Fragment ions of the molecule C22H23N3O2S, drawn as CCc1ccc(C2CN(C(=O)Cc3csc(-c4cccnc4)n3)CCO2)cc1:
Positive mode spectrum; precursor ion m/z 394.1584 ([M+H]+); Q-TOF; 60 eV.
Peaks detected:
peaks = {105.0455: 0.52, 130.0669: 0.29, 131.0714: 0.30, 132.0820: (0.36, "C9H10N+"), 147.1052: (0.27, "C10H13N+"), 175.0335: (1.00, "C9H7N2S+"), 176.0407: (0.51, "C9H8N2S+"), 203.0286: (0.49, "C10H7N2OS+")}
